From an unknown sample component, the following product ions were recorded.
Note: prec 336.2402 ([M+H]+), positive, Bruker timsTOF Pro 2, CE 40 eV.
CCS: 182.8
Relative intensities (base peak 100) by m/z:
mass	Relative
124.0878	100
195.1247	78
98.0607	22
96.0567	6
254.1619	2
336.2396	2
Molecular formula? C17H29N5O2
Which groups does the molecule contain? amide, tertiary amine, morpholine
Structure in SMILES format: CCn1cnnc1C1CN(CC(=O)N(C)C2CCCCC2)CCO1
